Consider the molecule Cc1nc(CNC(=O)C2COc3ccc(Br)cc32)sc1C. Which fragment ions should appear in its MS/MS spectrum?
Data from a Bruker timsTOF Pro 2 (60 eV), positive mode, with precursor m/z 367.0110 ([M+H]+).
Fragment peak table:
high: 126.0374 [C6H8NS+]	118.0421 [C8H6O+]	86.0194
mid: 90.0466 [C7H6+]	89.0390 [C7H5+]	85.0112	70.9958
low: 168.9654 [C7H6Br+]	99.0272
